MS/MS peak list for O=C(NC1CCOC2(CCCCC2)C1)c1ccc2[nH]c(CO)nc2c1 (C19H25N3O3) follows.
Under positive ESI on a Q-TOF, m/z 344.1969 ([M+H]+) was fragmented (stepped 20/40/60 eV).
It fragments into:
| M/Z | relative abundance [%] | ion |
| ---: | ---: | ---: |
| 109.0653 | 8 | C7H9O+ |
| 129.0453 | 3 | C8H5N2+ |
| 130.0531 | 12 | C8H6N2+ |
| 131.0606 | 7 | C8H7N2+ |
| 157.0404 | 7 | C9H5N2O+ |
| 158.0480 | 16 | C9H6N2O+ |
| 159.0555 | 9 | C9H7N2O+ |
| 174.0669 | 29 | C9H8N3O+ |
| 175.0527 | 22 |  |
| 186.0670 | 3 | C10H8N3O+ |
| 192.0776 | 5 | C9H10N3O2+ |
| 202.0983 | 3 | C11H12N3O+ |
| 228.1137 | 4 | C13H14N3O+ |
| 326.1870 | 4 | C19H24N3O2+ |
| 344.1975 | 100 | C19H26N3O3+ |
Collision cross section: 201.4
